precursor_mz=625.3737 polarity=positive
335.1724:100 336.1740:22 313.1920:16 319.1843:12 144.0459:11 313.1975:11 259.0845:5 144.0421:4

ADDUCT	[2M+H]+
FORMULA	C19H24N2O2
GROUPS	amide; pyridine
SMILES	CCOC1CC(N(C)C(=O)c2cc3ccccn3c2)C12CCC2
NAME	N-{3-ethoxyspiro[3.3]heptan-1-yl}-N-methylindolizine-2-carboxamide
INSTRUMENT	Bruker timsTOF Pro 2
COLLISION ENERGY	40 eV
CCS	251.4
